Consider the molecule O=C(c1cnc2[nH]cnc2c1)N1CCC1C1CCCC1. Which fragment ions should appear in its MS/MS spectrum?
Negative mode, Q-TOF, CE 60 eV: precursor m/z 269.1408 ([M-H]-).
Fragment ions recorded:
strong (>30%): 117.0336
medium (5-30%): 116.0259 [C6H2N3-] 143.0364 [C7H3N4-] 146.0354 [C7H4N3O-] 173.0459 [C8H5N4O-]
weak (<5%): 145.0270 [C7H3N3O-]
